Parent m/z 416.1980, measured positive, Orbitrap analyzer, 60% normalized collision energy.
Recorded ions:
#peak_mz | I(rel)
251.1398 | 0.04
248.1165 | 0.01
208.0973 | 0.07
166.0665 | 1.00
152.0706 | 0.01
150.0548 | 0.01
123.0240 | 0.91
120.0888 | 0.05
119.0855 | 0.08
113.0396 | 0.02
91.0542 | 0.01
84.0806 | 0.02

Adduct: [M+H]+
Formula: C22H26FN3O4
Name: Flesinoxan
Smiles: O=C(NCCN1CCN(c2cccc3c2OCC(CO)O3)CC1)c1ccc(F)cc1
